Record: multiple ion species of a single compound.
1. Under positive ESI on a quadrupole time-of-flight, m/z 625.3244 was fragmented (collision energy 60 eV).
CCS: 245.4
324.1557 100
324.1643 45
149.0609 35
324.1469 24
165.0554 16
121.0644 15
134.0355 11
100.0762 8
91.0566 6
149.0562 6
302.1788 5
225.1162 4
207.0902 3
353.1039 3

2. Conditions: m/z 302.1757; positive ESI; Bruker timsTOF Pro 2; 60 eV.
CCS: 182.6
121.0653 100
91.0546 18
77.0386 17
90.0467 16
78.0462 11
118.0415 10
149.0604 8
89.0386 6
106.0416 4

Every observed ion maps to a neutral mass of 301.1676 from 625.3244 as [2M+Na]+; 301.1684 from 302.1757 as [M+H]+.
Q: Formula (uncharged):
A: C18H23NO3
Q: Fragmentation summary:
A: from the [2M+Na]+ precursor, 324.1557 C18H23NNaO3+; 149.0609 C9H9O2+; 134.0355 C8H6O2+; 121.0644 C8H9O+; 100.0762 C5H10NO+
Q: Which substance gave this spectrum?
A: methyl 4-[(2-{bicyclo[2.2.1]heptan-2-yl}acetamido)methyl]benzoate
Q: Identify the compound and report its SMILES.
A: COC(=O)c1ccc(CNC(=O)CC2CC3CCC2C3)cc1
